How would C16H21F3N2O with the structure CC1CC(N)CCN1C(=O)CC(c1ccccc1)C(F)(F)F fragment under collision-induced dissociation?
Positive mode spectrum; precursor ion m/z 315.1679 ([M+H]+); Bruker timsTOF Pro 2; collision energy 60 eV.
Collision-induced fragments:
69.070 3
83.029 5
98.097 16
103.054 3
109.045 100
127.036 3
133.045 13
153.052 3
173.057 3
CCS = 166.2
